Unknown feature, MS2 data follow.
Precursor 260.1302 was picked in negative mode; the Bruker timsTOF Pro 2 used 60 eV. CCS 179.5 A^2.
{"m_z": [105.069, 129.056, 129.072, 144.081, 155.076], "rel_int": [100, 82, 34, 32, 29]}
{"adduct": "[M-H]-", "formula": "C15H19NO3", "smiles": "CCc1ccc(C(=O)N(CC(=O)O)CC2CC2)cc1", "name": "2-[N-(cyclopropylmethyl)-1-(4-ethylphenyl)formamido]acetic acid"}
